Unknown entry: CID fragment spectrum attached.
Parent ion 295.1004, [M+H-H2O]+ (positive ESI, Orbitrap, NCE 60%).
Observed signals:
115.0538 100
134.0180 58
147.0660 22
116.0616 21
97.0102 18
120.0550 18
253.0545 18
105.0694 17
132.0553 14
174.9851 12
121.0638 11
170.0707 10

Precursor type [M+H-H2O]+; M(neutral) = 295.1004 + 17.0033 = 312.1037 Da.
Candidates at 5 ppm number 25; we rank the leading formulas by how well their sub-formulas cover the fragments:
C16H16N4OS -2.5 ppm, 87%
C13H14F2N4O3 +0.9 ppm, 67%
C15H20O5S +1.7 ppm, 67%
m/z 132.0553 cannot arise from C15H20O5S, but from C16H16N4OS it is readily C7H6N3+.
On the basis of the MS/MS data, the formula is C16H16N4OS (-2.5 ppm; 11 rings and double bonds).
Fragments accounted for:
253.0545 C13H9N4S+, loss of C3H6
147.0660 C7H7N4+, loss of C9H8S
134.0180 C8H6S+, loss of C8H9N4
132.0553 C7H6N3+, loss of C9H9NS
97.0102 C5H5S+, loss of C11H10N4
Substructures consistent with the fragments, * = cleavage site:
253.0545 *C(*)(CNc1ncnc2ncccc12)c1cccs1
147.0660 *Nc1ncnc2ncccc12
134.0180 *C(*)(c1cccs1)C1CC1
132.0553 *c1ncnc2ncccc12
The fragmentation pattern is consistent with OC(CNc1ncnc2ncccc12)(c1cccs1)C1CC1, formula C16H16N4OS.
